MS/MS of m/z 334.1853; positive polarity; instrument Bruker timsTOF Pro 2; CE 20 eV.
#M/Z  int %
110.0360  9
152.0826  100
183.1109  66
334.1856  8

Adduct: [M+H]+
Formula: C14H22F3N5O
Rdbe: 5
Smiles: CC(C)n1ccc(NC(=O)N2CCCN(CC(F)(F)F)CC2)n1
Name: N-[1-(propan-2-yl)-1H-pyrazol-3-yl]-4-(2,2,2-trifluoroethyl)-1,4-diazepane-1-carboxamide
